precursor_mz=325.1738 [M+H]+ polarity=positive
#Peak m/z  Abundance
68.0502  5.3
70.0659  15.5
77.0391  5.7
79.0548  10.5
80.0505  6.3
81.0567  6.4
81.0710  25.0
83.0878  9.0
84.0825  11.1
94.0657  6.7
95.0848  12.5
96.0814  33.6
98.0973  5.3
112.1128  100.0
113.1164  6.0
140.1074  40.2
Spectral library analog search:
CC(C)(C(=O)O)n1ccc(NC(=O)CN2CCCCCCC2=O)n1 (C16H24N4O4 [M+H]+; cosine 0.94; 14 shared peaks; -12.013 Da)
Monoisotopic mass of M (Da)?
324.1661
Based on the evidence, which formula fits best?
C14H23F3N2O3
Formula, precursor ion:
C14H24F3N2O3+
Which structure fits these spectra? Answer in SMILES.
CCC(NC(=O)CN1CCCCCCC1=O)C(O)C(F)(F)F
MS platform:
Bruker timsTOF Pro 2
Which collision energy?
60 eV
Collision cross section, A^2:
241.8
